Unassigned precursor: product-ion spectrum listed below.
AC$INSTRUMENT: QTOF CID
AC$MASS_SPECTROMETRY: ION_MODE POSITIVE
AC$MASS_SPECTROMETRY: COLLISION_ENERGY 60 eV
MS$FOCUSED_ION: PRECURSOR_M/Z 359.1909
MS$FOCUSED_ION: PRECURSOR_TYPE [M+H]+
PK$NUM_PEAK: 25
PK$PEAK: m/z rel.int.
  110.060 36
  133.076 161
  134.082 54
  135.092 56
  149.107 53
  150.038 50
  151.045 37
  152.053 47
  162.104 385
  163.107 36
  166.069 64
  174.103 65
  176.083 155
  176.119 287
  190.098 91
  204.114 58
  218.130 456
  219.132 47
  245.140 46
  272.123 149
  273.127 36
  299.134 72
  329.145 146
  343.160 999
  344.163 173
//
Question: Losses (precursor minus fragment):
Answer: C4H9NO (morpholine) to 272.123
Question: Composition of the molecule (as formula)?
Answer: C19H26N4OS
Question: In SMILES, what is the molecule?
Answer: Cc1cc(N2CCOC(c3nc(C(C)(C)C)cs3)C2)nc(C2CC2)n1
Question: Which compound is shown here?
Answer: 2-(4-tert-butyl-1,3-thiazol-2-yl)-4-(2-cyclopropyl-6-methylpyrimidin-4-yl)morpholine
